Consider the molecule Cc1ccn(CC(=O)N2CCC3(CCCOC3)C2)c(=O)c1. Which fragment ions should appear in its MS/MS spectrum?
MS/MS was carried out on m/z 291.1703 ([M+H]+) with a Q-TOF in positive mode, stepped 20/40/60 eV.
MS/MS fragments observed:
Peak m/z	Abundance	ion
92.0501	0.08	C6H6N+
94.0657	0.33	C6H8N+
122.0607	0.35	C7H8NO+
142.1233	0.03	C8H16NO+
150.0560	1.00	C8H8NO2+
CCS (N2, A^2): 168.5
